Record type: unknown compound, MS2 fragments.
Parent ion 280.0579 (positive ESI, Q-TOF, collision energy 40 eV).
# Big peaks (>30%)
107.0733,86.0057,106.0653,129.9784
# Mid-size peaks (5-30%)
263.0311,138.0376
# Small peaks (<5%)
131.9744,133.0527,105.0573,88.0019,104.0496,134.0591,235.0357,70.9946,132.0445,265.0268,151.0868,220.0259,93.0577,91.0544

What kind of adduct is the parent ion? [M+H]+
Formula, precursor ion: C12H14N3OS2+
Identify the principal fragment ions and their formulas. 263.0311 C12H11N2OS2+; 129.9784 C4H4NS2+; 107.0733 C7H9N+; 106.0653 C7H8N+; 86.0057 C3H4NS+
Deduce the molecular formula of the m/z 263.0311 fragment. C12H11N2OS2+
Identify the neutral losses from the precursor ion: H3N (ammonia) to 263.0311
Assigned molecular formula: C12H13N3OS2
Annotation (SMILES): N(C(N)=O)c1ccc(Sc2nc(C)cs2)cc1C
